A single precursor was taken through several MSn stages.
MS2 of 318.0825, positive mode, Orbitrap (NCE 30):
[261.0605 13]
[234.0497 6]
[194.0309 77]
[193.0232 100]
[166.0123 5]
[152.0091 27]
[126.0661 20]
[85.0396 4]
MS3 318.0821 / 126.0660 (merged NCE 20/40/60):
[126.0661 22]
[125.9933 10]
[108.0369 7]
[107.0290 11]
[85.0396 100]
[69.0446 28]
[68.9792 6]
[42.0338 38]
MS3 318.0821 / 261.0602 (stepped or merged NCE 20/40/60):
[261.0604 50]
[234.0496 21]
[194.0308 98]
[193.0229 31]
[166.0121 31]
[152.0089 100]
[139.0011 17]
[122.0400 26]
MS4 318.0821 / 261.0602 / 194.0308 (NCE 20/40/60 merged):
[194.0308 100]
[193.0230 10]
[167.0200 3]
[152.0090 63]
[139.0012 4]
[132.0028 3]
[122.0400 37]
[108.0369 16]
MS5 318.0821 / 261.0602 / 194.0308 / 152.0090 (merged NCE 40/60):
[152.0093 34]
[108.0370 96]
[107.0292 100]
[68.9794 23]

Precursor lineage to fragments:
C14H13FN5OS+, minus C9H5FN2S gives C5H8N3O+
adduct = [M+H]+
formula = C14H12FN5OS
class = Azoles / Thiazoles
smiles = N(Nc1nc(-c2ccc(F)cc2)cs1)=C(C)c1nonc1C
name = N-[4-(4-Fluoro-phenyl)-3H-thiazol-2-ylidene]-N'-[1-(4-methyl-furazan-3-yl)-ethylidene]-hydrazine
